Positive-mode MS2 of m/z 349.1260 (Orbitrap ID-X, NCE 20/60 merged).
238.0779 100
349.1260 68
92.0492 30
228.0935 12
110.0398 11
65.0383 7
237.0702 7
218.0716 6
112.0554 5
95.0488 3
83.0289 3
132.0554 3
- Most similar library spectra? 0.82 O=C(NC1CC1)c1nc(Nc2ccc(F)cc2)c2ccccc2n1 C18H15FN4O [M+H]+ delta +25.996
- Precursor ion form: [M+H]+
- Possible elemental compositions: C20H14F2N4 (+0.2 ppm), C14H21F5O2S (+1.4 ppm), C19H18F2O4 (+4.0 ppm), C10H24N2O9S (-4.4 ppm), C17H20F4OS (+4.7 ppm); 43 CHNOPSFCl formulas within 5 ppm
- Deduce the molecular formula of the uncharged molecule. C20H14F2N4
- Structure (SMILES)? c1cc(Nc2nc3ccccc3nc2Nc2ccc(F)cc2)ccc1F
